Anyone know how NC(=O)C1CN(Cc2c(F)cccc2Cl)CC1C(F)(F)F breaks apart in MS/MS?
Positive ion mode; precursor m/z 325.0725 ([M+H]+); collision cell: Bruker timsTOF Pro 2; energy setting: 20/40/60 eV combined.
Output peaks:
high: 325.073 [C13H14ClF4N2O+],143.007 | mid: 308.047 [C13H11ClF4NO+],108.037 [C7H5F+],107.030 [C7H4F+] | low: 116.991
Collision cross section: 159.9
